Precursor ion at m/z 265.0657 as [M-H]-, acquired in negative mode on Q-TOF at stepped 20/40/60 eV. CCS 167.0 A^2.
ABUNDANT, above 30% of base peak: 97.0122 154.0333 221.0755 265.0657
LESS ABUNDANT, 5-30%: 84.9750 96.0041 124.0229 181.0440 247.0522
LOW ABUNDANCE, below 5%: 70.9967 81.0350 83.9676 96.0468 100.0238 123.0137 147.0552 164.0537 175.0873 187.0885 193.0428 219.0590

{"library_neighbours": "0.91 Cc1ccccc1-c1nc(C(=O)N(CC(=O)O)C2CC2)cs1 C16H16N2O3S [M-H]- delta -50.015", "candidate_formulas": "C12H14N2O3S (+1.7 ppm), C12H12ClFN4 (-1.8 ppm), C10H16FO5P (+3.9 ppm); 31 CHNOPSFCl formulas within 10 ppm", "formula": "C12H14N2O3S", "smiles": "c1(C2CC2)nc(C(=O)N(CC(=O)O)C2CC2)cs1"}
